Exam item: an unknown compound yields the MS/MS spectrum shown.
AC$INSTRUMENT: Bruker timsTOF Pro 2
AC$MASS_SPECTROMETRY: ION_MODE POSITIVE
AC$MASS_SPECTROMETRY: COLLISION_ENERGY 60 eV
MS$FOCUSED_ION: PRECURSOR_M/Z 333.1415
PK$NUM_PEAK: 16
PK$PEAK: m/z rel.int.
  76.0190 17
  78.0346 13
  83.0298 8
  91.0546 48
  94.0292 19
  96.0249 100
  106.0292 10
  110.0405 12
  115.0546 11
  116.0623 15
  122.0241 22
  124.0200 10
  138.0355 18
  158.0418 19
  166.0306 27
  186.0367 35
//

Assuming [M+H]+, what neutral mass results? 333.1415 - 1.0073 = 332.1342 Da.
Accurate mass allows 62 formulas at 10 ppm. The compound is C18H18F2N2O2 (+1.8 ppm, 10 rings plus double bonds).
Here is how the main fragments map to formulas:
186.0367 C8H6F2NO2+, loss of C10H13N
166.0306 C8H5FNO2+, loss of C10H14FN
158.0418 C7H6F2NO+, loss of C11H13NO
122.0241 C6H4NO2+, loss of C12H15F2N
91.0546 C7H7+, loss of C11H12F2N2O2; benzyl/tropylium
Which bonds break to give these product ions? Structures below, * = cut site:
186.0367 *C(=O)c1cccnc1OCC(F)F
158.0418 *c1cccnc1OCC(F)F
122.0241 *Oc1ncccc1C(*)=O
91.0546 *Cc1ccccc1*
Record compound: 2-[2-(2,2-difluoroethoxy)pyridine-3-carbonyl]-1-methyl-1,2,3,4-tetrahydroisoquinoline [C18H18F2N2O2] C1(C)c2ccccc2CCN1C(=O)c1cccnc1OCC(F)F
